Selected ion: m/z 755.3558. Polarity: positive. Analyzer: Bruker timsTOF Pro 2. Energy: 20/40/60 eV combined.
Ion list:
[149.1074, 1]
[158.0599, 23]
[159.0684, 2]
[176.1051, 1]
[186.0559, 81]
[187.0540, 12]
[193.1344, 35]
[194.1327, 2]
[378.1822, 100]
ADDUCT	[2M+H]+
FORMULA	C22H23N3O3
GROUPS	amide, aniline nitrogen, benzene ring, pyridine, morpholine
SMILES	C1CN(c2cccc(NC(=O)Cc3cc4ccccc4[nH]c3=O)c2C)CCO1
